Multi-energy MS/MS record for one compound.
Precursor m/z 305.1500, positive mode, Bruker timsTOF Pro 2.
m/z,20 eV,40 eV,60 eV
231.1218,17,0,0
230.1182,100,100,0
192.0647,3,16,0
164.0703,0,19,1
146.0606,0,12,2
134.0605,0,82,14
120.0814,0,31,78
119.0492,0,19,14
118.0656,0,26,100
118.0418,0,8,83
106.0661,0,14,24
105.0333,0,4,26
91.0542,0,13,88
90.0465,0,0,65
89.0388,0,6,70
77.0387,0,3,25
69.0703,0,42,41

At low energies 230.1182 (C14H16NO2+) dominates the spectrum; 118.0656 (C8H8N+) does so at high energies.
ADDUCT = [M+H]+
FRAGMENTS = 230.1182 C14H16NO2+; 192.0647 C10H10NO3+; 164.0703 C9H10NO2+; 146.0606 C9H8NO+; 134.0605 C8H8NO+; 120.0814 C8H10N+; 119.0492 C8H7O+; 118.0656 C8H8N+
FORMULA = C16H20N2O4
SMILES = O=C(O)CNC(=O)c1ccc(CNC(=O)C2CCCC2)cc1
